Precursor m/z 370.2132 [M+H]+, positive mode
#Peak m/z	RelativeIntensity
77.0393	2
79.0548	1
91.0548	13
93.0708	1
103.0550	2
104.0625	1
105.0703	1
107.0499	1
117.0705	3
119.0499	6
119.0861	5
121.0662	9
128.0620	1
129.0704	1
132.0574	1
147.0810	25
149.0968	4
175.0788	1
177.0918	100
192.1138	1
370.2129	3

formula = C21H27N3O3
fragments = 177.0918 C11H13O2+, 147.0810 C10H11O+, 121.0662 C8H9O+, 119.0499 C8H7O+, 91.0548 C7H7+
name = [(5-methoxy-2-methyl-2,3-dihydro-1-benzofuran-6-yl)methyl]({[2-(morpholin-4-yl)pyridin-4-yl]methyl})amine
smiles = COc1cc2c(cc1CNCc1ccnc(N3CCOCC3)c1)OC(C)C2
instrument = Bruker timsTOF Pro 2
collision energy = 20/40/60 eV combined
ccs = 199.3
